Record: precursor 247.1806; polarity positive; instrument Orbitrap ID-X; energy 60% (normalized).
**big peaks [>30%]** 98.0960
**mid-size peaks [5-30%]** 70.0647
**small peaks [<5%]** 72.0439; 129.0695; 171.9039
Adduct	[M+H]+
Formula	C15H22N2O
Name	mepivacaine
Smiles	C1CCCN(C)C1C(=O)Nc1c(C)cccc1C
